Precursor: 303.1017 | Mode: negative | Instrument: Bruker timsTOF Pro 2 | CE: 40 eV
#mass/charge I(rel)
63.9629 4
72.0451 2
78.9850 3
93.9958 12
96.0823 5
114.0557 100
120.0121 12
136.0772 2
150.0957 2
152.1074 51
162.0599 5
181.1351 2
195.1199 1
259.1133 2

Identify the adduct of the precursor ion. [M-H]-
Monoisotopic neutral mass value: 304.1093
Precursor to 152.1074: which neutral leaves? C3H5NO4S
Formula: C12H20N2O5S
Structure, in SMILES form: CS(=O)(=O)N1CCCC(C(=O)N2CCCC2C(=O)O)C1
